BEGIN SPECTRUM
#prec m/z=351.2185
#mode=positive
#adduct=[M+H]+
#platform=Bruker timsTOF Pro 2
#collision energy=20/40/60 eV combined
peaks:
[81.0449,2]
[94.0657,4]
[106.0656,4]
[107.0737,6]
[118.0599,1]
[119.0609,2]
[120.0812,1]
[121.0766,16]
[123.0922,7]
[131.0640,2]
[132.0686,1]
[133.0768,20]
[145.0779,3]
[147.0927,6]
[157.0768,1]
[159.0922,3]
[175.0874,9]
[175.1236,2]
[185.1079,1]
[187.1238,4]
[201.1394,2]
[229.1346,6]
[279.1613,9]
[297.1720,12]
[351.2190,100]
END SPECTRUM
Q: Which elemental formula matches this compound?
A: C21H26N4O
Q: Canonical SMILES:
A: Cc1cc(CNC(=O)C2C3CCC2(c2ccnn2C2CCC2)C3)ccn1
